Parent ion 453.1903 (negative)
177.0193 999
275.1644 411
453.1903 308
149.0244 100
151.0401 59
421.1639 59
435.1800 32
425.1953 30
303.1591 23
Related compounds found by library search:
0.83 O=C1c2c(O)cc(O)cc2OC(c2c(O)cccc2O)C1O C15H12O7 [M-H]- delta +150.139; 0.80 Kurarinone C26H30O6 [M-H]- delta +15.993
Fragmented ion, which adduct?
[M-H]-
Q: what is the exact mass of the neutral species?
454.1992
Elemental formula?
C26H30O7
Key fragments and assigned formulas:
275.1644 C17H23O3-, 177.0193 C9H5O4-, 149.0244 C8H5O3-
Neutral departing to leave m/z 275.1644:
C9H6O4
Biosynthetic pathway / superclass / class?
Shikimates and Phenylpropanoids > Flavonoids
Output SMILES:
C=C(C)C(CC=C(C)C)Cc1c(O)cc(OC)c2c1OC(c1ccc(O)cc1O)C(O)C2=O
Which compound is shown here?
Kushenol I
MS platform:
Orbitrap ID-X
Collision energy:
20% (normalized)
